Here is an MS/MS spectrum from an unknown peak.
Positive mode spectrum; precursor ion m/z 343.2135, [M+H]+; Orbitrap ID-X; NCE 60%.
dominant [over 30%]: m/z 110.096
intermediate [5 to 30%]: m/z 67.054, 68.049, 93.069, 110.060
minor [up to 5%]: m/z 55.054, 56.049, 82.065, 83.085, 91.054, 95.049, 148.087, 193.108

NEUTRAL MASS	342.2056
PRECURSOR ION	C19H27N4O2+
FRAGMENTS	110.096 C7H12N+; 110.060 C6H8NO+; 93.069 C7H9+; 68.049 C4H6N+; 67.054 C5H7+
FORMULA	C19H26N4O2
RDBE	9
GROUPS	amide; piperidine; pyrrolidine; pyrazole
SMILES	Cc1cnn(C2CC3CCC(C2)N3C(=O)CCc2c(C)noc2C)c1
